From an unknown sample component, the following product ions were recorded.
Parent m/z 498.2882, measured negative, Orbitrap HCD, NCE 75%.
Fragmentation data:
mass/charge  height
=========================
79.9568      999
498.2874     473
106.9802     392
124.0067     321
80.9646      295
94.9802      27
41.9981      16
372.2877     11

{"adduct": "[M-H]-", "fragments": "124.0067 C2H6NO3S-, 106.9802 C2H3O3S-, 80.9646 HO3S-, 79.9568 O3S-", "diagnostic_ions": "124.0067 = taurine, 79.9568 = SO3 radical anion", "formula": "C26H45NO6S", "class": "Lipids and lipid-like molecules > Steroids and steroid derivatives > Bile acids, alcohols and derivatives", "np_class": "Terpenoids; Steroids", "groups": "amide; alcohol; sulfonic acid; steroid-type tetracycle", "smiles": "CC(CCC(=O)NCCS(=O)(=O)O)C1CCC2C3C(O)CC4CC(O)CCC4(C)C3CCC12C"}
